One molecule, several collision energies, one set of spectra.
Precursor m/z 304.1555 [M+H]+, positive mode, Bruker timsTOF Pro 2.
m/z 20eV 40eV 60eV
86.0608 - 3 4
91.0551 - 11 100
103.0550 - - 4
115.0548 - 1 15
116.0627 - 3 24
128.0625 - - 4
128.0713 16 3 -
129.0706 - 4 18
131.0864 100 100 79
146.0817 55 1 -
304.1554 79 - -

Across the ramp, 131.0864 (C10H11+) is the base peak at the low end and 91.0551 (C7H7+) at the high end.
fragments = 146.0817 C6H12NO3+, 131.0864 C10H11+, 129.0706 C10H9+, 128.0713 C6H10NO2+, 116.0627 C9H8+, 115.0548 C9H7+, 91.0551 C7H7+
formula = C17H21NO4
smiles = OC(=O)CC1CN(C(=O)C2CCCc3ccccc32)CCO1
